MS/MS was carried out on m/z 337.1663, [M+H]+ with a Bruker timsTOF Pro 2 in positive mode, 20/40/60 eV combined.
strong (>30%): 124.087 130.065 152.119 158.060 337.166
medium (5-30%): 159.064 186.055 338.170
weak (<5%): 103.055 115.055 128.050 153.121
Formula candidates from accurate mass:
C19H20N4O2 (+1.2 ppm), C11H24N6O4S (+3.1 ppm), C11H24F4N4OS (-5.0 ppm), C7H17F5N10 (+9.6 ppm); 45 CHNOPSFCl formulas within 10 ppm
Elemental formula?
C19H20N4O2
Main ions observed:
158.060 C10H8NO+; 152.119 C8H14N3+; 124.087 C6H10N3+
Can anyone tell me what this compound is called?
N-(3-cyclobutyl-1-methyl-1H-pyrazol-5-yl)-2-(2-oxo-1,2-dihydroquinolin-3-yl)acetamide
Structure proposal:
O=c1[nH]c2ccccc2cc1CC(=O)Nc1cc(C2CCC2)nn1C
